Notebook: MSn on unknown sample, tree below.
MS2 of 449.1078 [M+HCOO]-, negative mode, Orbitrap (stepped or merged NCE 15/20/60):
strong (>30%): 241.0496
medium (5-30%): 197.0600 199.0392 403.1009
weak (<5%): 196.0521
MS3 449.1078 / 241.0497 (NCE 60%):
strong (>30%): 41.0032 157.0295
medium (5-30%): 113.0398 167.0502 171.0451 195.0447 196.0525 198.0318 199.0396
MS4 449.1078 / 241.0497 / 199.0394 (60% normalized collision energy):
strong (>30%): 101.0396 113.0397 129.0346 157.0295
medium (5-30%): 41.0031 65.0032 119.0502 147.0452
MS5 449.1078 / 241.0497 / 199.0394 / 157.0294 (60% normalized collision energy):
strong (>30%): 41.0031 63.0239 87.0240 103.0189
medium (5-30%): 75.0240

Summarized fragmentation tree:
C21H21O11-, minus C7H12O7 gives C14H9O4-, minus C2H2O gives C12H7O3-, minus C2H2O gives C10H5O2-
Formula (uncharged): C20H20O9
NP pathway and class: Shikimates and Phenylpropanoids / Isoflavonoids
What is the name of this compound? MMGP
Structure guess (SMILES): OCC1OC(Oc2cc(O)cc(-c3cc4ccc(O)cc4o3)c2)C(O)C(O)C1O
In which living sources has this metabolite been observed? Morus alba, Morus insignis
